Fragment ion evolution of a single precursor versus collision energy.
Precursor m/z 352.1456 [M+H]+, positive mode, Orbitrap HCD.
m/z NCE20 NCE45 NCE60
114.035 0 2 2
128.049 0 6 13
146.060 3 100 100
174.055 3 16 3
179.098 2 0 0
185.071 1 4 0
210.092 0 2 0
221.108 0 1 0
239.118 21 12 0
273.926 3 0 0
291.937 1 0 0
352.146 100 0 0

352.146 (C20H19FN3O2+) dominates at low energy and 146.060 (C9H8NO+) at high energy.
1. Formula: C20H18FN3O2
2. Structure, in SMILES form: O=C(c1ccc2ccccc2n1)N1CCC(COc2ccc(F)cn2)C1
3. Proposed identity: 2-(3-{[(5-fluoropyridin-2-yl)oxy]methyl}pyrrolidine-1-carbonyl)quinoline
